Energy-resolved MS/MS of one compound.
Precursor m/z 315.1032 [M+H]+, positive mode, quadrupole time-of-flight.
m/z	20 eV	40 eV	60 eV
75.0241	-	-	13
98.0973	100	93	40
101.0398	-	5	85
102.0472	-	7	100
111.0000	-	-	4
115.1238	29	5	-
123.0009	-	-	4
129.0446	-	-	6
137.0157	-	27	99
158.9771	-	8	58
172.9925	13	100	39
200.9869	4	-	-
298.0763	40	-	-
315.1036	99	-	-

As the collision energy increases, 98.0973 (C6H12N+) gives way to 102.0472 (C8H6+) as the dominant ion.
Proposed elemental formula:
C15H20Cl2N2O
Annotation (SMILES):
CC1CC(N)CCN1C(=O)CCc1cccc(Cl)c1Cl
